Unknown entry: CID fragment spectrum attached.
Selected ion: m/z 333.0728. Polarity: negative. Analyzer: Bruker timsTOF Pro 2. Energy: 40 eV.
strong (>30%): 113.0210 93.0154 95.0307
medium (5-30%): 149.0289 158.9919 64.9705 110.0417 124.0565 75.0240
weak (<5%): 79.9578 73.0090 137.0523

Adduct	[M-H]-
Formula	C13H16F2N2O4S
Smiles	O=C(CNS(=O)(=O)c1c(F)cccc1F)N1CCC(O)CC1
